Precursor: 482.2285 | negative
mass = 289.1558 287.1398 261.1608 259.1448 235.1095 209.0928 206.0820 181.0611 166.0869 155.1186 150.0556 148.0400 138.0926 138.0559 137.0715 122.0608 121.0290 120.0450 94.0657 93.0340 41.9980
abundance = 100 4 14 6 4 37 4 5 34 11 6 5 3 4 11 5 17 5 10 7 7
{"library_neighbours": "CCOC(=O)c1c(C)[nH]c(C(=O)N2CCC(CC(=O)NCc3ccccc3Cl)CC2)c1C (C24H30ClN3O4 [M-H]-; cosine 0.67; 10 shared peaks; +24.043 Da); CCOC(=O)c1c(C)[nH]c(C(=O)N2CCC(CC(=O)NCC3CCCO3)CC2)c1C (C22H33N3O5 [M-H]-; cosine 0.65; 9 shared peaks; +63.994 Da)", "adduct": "[M-H]-", "neutral_mass": "483.2369", "formula": "C26H33N3O6", "precursor_ion": "C26H32N3O6-", "diagnostic_ions": "41.9980 = cyanate", "smiles": "C1CN(C(=O)c2[nH]c(C)c(C(=O)OCC)c2C)CCC1C(C)C(=O)NCc1ccc2c(c1)OCO2", "instrument": "Orbitrap ID-X", "collision_energy": "NCE 60"}
